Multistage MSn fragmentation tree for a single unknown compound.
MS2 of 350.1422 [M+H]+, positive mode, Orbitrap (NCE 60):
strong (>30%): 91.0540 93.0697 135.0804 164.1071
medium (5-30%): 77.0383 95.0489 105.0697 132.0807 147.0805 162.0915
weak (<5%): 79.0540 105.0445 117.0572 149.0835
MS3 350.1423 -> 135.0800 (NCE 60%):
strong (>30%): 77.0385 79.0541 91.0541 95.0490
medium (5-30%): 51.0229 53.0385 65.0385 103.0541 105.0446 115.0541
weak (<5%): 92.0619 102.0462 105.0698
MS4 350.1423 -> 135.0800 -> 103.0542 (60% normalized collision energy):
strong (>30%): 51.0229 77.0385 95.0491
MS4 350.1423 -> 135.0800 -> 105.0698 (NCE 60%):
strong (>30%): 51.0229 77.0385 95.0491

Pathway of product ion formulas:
C18H24NO4S+ -(C9H13NO3S)-> C9H11O+ -(CH4O)-> C8H7+
C18H24NO4S+ -(C9H13NO3S)-> C9H11O+ -(CH2O)-> C8H9+
{"formula": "C18H23NO4S", "smiles": "COc1cccc2c1CCN(C(=O)C1CC13CCS(=O)(=O)CC3)C2"}
